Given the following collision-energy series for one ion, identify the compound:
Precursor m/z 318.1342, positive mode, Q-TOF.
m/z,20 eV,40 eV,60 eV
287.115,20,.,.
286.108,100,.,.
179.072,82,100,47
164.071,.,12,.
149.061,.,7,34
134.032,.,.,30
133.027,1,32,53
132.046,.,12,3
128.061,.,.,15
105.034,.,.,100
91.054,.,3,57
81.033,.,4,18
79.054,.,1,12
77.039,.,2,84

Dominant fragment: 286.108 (C16H16NO4+) at low energy, 105.034 (C7H5O+) at high energy.
Q: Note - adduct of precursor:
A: [M+H]+
Q: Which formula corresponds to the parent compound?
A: C17H19NO5
Q: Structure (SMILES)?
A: COC(=O)c1cc(CNC(=O)CCc2ccco2)ccc1OC
